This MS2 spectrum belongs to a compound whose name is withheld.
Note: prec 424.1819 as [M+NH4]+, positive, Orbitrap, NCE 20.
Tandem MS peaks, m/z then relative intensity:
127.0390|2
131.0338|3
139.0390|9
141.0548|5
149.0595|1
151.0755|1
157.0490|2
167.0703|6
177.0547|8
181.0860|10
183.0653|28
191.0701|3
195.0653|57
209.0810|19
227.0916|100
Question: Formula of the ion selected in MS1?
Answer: C17H30NO11+
Question: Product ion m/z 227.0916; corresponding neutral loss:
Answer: C6H15NO6
Question: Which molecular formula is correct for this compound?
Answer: C17H26O11
Question: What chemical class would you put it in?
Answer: Carbohydrates and carbohydrate conjugates
Question: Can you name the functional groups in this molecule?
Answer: ester, alcohol, methoxy, glycoside
Question: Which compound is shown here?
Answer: Morroniside
Question: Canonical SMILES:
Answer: C12CC(O)OC(C)C1C(OC1OC(CO)C(O)C(O)C1O)OC=C2C(=O)OC
Question: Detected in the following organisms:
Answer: Lonicera tatarica, Lonicera japonica and 6 more
